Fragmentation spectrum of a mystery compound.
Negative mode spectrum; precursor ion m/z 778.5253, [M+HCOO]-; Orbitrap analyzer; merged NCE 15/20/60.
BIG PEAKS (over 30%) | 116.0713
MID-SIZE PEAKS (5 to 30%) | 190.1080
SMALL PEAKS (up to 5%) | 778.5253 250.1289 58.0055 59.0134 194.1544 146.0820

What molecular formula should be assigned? C41H71N3O8. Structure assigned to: Tildipirosin. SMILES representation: CCC1OC(=O)CC(O)C(C)C(OC2OC(C)C(O)C(N(C)C)C2O)C(CCN2CCCCC2)CC(C)C(=O)C=CC(C)=CC1CN1CCCCC1.
